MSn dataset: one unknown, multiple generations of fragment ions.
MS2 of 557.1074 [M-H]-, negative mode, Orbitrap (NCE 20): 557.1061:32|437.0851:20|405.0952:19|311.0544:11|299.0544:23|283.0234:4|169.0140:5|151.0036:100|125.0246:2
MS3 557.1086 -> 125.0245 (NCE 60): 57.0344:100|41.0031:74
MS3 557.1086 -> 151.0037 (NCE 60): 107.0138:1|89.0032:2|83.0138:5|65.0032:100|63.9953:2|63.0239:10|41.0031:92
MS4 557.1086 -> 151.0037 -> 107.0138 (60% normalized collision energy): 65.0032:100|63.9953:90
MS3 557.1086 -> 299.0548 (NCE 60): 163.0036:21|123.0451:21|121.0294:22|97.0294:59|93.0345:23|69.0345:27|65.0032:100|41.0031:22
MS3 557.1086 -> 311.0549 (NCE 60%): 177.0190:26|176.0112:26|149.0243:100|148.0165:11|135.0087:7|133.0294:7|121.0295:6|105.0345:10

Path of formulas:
C30H21O11- -(C24H16O8)-> C6H5O3-
C30H21O11- -(C23H18O7)-> C7H3O4- -(CO2)-> C6H3O2-
C30H21O11- -(C14H10O5)-> C16H11O6-
C30H21O11- -(C13H10O5)-> C17H11O6-
Give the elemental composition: C30H22O11. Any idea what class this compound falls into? Phenylpropanoids and polyketides > 2-arylbenzofuran flavonoids. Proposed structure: O=C1c2c(O)cc(O)cc2OC12c1c(cc(O)c3c1OC(c1ccc(O)cc1)C(O)C3)OC2(O)c1ccc(O)cc1.
